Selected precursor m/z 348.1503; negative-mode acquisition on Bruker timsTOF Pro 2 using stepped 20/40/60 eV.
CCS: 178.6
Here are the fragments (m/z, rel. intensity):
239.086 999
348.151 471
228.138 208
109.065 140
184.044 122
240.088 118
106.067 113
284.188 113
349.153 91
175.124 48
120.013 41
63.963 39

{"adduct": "[M-H]-", "precursor_ion": "C16H22N5O2S-", "formula": "C16H23N5O2S", "name": "N-cyclopropyl-3-{[(5-ethyl-1H-1,2,4-triazol-3-yl)methyl]amino}-2,6-dimethylbenzene-1-sulfonamide", "smiles": "CCc1nc(CNc2ccc(C)c(S(=O)(=O)NC3CC3)c2C)n[nH]1"}
